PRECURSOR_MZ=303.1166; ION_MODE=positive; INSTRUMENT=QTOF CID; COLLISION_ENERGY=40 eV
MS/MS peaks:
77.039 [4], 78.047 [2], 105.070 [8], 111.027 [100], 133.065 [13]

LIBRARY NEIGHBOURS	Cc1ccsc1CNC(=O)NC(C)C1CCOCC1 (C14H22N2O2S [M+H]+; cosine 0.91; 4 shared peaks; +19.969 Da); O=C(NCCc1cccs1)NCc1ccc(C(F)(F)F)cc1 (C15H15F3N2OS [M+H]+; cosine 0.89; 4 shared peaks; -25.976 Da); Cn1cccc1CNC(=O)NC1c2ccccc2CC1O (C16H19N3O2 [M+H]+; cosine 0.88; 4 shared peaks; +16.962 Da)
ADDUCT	[M+H]+
FORMULA	C16H18N2O2S
DIAGNOSTIC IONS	77.039 = phenyl
SMILES	C(=O)(NCc1sccc1C)NC1COc2ccccc2C1
NAME	1-(3,4-dihydro-2H-1-benzopyran-3-yl)-3-[(3-methylthiophen-2-yl)methyl]urea
